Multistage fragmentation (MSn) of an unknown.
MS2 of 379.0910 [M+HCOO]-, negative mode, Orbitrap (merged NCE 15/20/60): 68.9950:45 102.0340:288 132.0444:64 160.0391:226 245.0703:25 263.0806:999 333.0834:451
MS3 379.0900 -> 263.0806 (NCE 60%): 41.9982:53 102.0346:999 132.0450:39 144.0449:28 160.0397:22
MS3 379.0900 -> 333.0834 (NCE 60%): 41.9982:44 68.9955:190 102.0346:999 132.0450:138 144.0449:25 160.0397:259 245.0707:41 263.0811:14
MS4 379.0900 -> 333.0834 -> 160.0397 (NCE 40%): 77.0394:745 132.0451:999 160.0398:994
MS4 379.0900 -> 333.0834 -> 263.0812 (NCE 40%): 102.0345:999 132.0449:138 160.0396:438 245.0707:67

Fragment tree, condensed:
C18H14F3N2O4- -(CH2O2)-> C17H12F3N2O2- -(C8H6F3N)-> C9H6NO2-
Which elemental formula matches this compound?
C17H13F3N2O2
Resolved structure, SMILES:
N#Cc1cccc(C(=O)NCC(O)(c2ccccc2)C(F)(F)F)c1
